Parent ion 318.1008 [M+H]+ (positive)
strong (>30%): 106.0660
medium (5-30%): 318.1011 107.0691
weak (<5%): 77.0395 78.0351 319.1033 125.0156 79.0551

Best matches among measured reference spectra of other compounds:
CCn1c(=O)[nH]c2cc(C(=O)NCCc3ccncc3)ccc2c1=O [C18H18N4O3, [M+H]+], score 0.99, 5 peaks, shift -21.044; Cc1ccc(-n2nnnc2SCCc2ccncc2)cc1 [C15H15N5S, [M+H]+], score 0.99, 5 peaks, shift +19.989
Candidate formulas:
C16H16ClN3O2 (+1.3 ppm), C11H19ClF3N3S (-1.6 ppm), C10H20FNO7S (-2.9 ppm), C13H20ClN3O2S (-9.3 ppm); 56 CHNOPSFCl formulas within 10 ppm
From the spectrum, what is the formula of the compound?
C16H16ClN3O2
What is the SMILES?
O=C(NCCc1ccncc1)NC1COc2cccc(Cl)c21
MS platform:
Bruker timsTOF Pro 2
CE:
stepped 20/40/60 eV
CCS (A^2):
239.7
